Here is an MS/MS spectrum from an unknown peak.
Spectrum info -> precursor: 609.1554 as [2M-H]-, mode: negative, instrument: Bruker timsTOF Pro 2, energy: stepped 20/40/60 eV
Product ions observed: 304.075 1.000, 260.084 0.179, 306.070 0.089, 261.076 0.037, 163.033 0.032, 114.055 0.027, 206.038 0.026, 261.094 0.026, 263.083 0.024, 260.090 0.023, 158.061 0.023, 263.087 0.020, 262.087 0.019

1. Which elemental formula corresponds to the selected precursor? C32H31Cl2N2O6-
2. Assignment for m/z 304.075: C16H15ClNO3-
3. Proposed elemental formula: C16H16ClNO3
4. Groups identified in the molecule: carboxylic acid; amide; benzene ring; pyrrolidine; aryl chloride
5. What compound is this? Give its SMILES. C1CC(C(=O)O)CN1C(=O)C1C2Cc3cc(Cl)ccc3C21
